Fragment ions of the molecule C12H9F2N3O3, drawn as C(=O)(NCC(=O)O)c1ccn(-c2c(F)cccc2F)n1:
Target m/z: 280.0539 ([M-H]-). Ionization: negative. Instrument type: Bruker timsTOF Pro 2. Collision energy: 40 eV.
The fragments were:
       m/z      Abund
---------------------
   65.0139          2
  128.0327          6
  139.0297         11
  159.0365        100
  179.0435          2
